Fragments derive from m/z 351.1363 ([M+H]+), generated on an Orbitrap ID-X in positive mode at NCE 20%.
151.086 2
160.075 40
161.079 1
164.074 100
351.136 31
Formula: C17H22N2O4S
Precursor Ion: C17H23N2O4S+
Smiles: COc1ccc2[nH]cc(CC(=O)N3CCC(CS(C)(=O)=O)C3)c2c1
